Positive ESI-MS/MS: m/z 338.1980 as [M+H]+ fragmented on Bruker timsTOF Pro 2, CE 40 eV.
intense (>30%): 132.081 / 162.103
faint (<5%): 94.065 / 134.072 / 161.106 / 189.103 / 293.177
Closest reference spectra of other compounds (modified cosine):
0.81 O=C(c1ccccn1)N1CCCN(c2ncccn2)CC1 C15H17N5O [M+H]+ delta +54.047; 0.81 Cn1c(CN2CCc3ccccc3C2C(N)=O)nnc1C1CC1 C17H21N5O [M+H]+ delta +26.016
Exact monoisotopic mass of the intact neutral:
337.1903
Provide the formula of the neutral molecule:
C19H23N5O
Report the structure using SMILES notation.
NC(=O)C1c2ccccc2CCN1Cc1nnc(C2CC2)n1C1CC1
